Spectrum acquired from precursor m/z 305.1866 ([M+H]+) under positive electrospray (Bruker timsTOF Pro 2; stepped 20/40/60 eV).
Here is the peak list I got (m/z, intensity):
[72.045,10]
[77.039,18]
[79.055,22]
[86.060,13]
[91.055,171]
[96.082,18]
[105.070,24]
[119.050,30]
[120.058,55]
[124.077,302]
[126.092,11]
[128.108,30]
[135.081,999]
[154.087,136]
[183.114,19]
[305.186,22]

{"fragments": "154.087 C8H12NO2+, 135.081 C9H11O+, 124.077 C7H10NO+, 120.058 C8H8O+, 119.050 C8H7O+, 91.055 C7H7+", "formula": "C17H24N2O3", "smiles": "COc1ccc(CNC(=O)N2CCOCC2C2CC2)cc1C", "name": "3-cyclopropyl-N-[(4-methoxy-3-methylphenyl)methyl]morpholine-4-carboxamide"}
